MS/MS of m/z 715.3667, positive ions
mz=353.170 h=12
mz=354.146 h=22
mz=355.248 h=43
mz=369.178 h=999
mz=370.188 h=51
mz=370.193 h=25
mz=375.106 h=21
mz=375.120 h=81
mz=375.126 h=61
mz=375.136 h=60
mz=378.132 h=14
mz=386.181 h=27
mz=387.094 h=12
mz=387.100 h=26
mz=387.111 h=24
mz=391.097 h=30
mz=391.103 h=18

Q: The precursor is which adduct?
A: [2M+Na]+
Q: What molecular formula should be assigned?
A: C19H26N2O4
Q: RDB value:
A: 8
Q: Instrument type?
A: Bruker timsTOF Pro 2
Q: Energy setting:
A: 20 eV
Q: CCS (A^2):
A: 267.0
